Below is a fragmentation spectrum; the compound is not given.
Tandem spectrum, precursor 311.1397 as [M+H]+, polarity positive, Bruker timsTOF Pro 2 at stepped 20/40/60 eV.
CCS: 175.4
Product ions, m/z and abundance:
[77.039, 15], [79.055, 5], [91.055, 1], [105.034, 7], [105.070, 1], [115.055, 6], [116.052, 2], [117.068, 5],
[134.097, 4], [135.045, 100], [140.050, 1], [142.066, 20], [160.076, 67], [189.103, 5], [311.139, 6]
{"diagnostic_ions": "135.045 = methylenedioxybenzyl or methoxybenzoyl, 77.039 = phenyl", "formula": "C18H18N2O3", "smiles": "O=C(NCc1ccc2c(c1)OCO2)N1CCc2ccccc2C1"}
